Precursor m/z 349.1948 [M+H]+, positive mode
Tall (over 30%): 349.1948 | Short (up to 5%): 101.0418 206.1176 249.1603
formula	C19H28N2O2S
smiles	Cc1ccccc1OCC(=O)N1CCCN(C2CCSCC2)CC1
instrument	Orbitrap ID-X
collision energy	NCE 20
